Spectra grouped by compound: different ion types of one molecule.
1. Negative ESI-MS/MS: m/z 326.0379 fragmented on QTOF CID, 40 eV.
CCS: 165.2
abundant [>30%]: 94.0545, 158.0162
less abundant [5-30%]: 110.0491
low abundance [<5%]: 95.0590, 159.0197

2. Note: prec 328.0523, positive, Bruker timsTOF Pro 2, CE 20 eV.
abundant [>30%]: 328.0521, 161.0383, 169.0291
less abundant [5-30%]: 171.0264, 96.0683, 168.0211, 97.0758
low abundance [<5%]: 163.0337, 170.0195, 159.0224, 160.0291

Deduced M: 327.0452 from 326.0379 as [M-H]-; 327.0450 from 328.0523 as [M+H]+.
Q: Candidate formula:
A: C13H14ClN3O3S
Q: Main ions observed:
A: from the [M+H]+ precursor, 168.0211 C8H7ClNO+, 159.0224 C5H7N2O2S+, 97.0758 C5H9N2+, 96.0683 C5H8N2+
Q: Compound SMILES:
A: Cc1n[nH]c(C)c1S(=O)(=O)N1CCOc2ccc(Cl)cc21
